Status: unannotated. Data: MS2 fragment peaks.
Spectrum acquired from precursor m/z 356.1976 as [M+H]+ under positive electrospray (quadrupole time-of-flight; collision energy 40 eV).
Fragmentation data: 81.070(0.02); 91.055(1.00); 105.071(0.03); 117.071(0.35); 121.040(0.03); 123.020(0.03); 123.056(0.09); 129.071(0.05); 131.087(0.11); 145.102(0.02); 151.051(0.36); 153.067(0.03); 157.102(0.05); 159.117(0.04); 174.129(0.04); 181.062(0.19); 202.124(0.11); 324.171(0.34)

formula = C20H25N3O3
smiles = COCCn1nc(C(=O)N2CCC(Cc3ccccc3)CC2)ccc1=O
